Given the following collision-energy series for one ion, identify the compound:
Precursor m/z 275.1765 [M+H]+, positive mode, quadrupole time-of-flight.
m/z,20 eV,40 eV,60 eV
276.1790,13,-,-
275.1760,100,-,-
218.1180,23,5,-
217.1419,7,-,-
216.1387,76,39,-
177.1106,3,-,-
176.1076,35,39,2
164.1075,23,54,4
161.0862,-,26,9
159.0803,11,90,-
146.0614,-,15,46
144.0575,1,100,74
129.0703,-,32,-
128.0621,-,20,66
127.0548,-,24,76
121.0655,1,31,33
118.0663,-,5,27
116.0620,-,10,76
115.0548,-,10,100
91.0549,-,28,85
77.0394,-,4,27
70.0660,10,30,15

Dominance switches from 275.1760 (C16H23N2O2+) to 115.0548 (C9H7+) across the collision energy range.
Fragments: 218.1180 C13H16NO2+, 216.1387 C14H18NO+, 176.1076 C11H14NO+, 164.1075 C10H14NO+, 159.0803 C11H11O+, 146.0614 C9H8NO+, 144.0575 C10H8O+, 129.0703 C10H9+
Formula: C16H22N2O2
Smiles: COc1cccc(C2C(NC(C)=O)CCN2C2CC2)c1
